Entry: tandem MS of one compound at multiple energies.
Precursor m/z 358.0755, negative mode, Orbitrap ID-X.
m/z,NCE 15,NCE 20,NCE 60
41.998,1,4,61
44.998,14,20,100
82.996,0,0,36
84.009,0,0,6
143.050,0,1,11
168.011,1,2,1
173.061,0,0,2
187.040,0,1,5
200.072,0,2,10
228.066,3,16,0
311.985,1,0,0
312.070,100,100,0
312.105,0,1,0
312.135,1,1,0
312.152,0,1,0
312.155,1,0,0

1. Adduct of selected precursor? [M+HCOO]-
2. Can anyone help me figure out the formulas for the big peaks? 312.070 C17H14NO3S-, 228.066 C13H10NO3-, 143.050 C10H7O-, 82.996 C4H3S-, 41.998 CNO-
3. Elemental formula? C17H15NO3S
4. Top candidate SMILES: O=C(NCC(O)c1ccc(-c2ccco2)cc1)c1cccs1
